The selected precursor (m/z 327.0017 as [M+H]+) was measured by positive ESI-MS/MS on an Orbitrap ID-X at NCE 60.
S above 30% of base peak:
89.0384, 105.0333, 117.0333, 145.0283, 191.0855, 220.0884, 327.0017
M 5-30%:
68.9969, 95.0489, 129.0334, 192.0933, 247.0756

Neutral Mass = 325.9942
Formula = C17H11BrO2
Smiles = c1(-c2ccccc2)oc(-c2ccccc2)cc(=O)c1Br
